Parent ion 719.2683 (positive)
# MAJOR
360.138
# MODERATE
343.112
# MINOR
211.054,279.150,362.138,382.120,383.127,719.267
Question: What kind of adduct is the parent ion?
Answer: [2M+H]+
Question: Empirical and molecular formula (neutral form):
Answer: C18H21N3O3S
Question: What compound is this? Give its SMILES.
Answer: CC(=O)Nc1cccc(CN2CCCc3ccc(S(N)(=O)=O)cc32)c1
Question: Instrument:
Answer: Bruker timsTOF Pro 2
Question: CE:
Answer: 20 eV
Question: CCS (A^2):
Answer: 246.8
